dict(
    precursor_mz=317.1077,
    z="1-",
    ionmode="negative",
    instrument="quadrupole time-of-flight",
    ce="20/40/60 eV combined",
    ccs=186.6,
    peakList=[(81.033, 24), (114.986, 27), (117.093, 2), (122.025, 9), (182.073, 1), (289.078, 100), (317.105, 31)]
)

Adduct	[M-H]-
Neutral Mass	318.1150
Precursor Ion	C15H17N4O2S-
Fragments	289.078 C13H13N4O2S-, 81.033 C5H5O-
Neutral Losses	C2H4 (ethylene) to 289.078
Formula	C15H18N4O2S
Rdbe	9
Groups	amide; benzene ring
Name	2-(3-methanesulfinyl-4H-1,2,4-triazol-4-yl)-N-(1-phenylcyclobutyl)acetamide
Smiles	CS(=O)c1nncn1CC(=O)NC1(c2ccccc2)CCC1
